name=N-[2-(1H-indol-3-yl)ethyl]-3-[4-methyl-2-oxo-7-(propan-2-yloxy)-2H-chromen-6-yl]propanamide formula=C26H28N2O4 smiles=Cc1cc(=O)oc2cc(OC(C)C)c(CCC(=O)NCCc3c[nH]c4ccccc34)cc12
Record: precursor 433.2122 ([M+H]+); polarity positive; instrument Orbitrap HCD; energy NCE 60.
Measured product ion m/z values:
strong (>30%): 144.0809 [C10H10N+]
medium (5-30%): 189.0548 [C11H9O3+] 203.0705 [C12H11O3+] 231.0653 [C13H11O4+]
weak (<5%): 117.0700 [C9H9+] 143.0731 [C10H9N+] 161.0599 [C10H9O2+]
